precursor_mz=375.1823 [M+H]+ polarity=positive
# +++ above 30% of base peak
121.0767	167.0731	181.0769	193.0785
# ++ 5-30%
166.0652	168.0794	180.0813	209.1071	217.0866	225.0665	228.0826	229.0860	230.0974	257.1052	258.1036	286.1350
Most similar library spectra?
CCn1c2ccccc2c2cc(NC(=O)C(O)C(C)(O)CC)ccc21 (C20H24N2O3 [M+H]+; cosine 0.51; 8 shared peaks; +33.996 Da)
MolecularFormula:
C22H22N4O2
From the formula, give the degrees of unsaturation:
14
Candidate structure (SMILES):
CCN1CC(=Cc2cc3n(n2)CCC3)c2nc3ccccc3c(C(=O)O)c2C1
Instrument:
Bruker timsTOF Pro 2
Energy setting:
60 eV
Collision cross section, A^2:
197.6
